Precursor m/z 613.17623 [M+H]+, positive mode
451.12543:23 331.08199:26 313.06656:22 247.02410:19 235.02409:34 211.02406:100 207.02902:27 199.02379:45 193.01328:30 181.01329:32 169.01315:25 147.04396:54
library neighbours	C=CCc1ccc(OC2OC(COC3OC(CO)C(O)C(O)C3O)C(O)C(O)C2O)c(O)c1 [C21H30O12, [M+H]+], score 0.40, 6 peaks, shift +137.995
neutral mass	612.1690
formula	C27H32O16
fragments	235.02409 C11H7O6+, 211.02406 C9H7O6+, 199.02379 C8H7O6+
np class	Shikimates and Phenylpropanoids > Flavonoids > Chalcones
smiles	O=C1C(=C(O)C=Cc2ccc(O)cc2)C(O)=C(C2OC(CO)C(O)C(O)C2O)C(=O)C1(O)C1OC(CO)C(O)C(O)C1O
name	Hydroxysafflor Yellow A
main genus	Carthamus
instrument	Orbitrap ID-X, MSn scans merged into one pseudo-MS2
collision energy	stepped or merged NCE 15/20/40/60
